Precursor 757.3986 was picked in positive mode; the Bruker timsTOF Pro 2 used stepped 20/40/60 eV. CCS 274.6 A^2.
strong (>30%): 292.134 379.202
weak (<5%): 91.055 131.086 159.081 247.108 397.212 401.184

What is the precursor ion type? [2M+H]+
What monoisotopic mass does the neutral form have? 378.1943
Which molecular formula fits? C23H26N2O3
Can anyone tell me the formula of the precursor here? C46H53N4O6+
What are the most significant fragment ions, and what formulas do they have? 379.202 C23H27N2O3+; 292.134 C19H18NO2+
What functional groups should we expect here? amide, benzene ring, morpholine
Identify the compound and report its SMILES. Cc1c(NC(=O)C2(Cc3ccccc3)CC2)cccc1C(=O)N1CCOCC1
